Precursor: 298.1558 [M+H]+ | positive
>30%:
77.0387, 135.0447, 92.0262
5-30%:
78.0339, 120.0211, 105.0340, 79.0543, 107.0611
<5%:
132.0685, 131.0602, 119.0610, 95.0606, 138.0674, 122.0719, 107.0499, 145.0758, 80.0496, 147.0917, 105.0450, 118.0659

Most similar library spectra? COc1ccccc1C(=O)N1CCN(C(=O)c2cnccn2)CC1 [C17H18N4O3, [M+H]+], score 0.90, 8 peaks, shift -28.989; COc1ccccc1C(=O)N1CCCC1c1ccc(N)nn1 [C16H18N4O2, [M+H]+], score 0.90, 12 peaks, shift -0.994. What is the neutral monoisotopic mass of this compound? 297.1477. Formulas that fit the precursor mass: C17H19N3O2 (+2.7 ppm), C14H23ClF3N (+4.8 ppm), C12H25FNO4P (-6.7 ppm), C13H25ClFNO3 (-7.3 ppm); 21 CHNOPSFCl formulas within 10 ppm. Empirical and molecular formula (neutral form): C17H19N3O2. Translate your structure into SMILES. COc1ccccc1C(=O)NC1CCN(c2ccccn2)C1. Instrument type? Bruker timsTOF Pro 2. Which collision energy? 60 eV. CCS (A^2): 170.7.
